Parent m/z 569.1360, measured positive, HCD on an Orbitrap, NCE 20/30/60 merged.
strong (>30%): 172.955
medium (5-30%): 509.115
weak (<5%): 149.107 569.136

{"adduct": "[M+H]+", "formula": "C28H26Cl2N4O5", "rdbe": "17", "smiles": "c1(=O)n(-c2ccc(CC(NC(=O)c3c(Cl)cccc3Cl)C(=O)OC)cc2)c(=O)c2cc(N(C)C)ccc2n1C", "name": "Carotegrast methyl"}
